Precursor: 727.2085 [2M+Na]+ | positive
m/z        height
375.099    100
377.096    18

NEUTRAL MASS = 352.1102
FORMULA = C16H18ClFN4O2
INSTRUMENT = Bruker timsTOF Pro 2
COLLISION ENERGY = 40 eV
CCS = 249.7
